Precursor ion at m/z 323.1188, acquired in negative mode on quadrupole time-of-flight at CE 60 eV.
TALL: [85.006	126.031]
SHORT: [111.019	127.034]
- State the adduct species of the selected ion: [M-H]-
- What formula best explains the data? C14H20N4O3S
- Canonical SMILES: C1CCCC2(C1)CN(C(=O)c1n[nH]c(C)c1[N+](=O)[O-])CCS2
